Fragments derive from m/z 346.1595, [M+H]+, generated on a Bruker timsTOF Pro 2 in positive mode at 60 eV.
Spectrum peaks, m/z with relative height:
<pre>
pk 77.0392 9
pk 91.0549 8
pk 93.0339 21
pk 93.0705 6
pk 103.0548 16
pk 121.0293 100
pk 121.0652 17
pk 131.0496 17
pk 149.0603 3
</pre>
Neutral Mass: 345.1511
Formula: C18H23N3O2S
Groups: amide, tertiary amine, benzene ring, thiazole
Smiles: CCOc1ccccc1C(=O)N1CCCN(Cc2cscn2)CC1
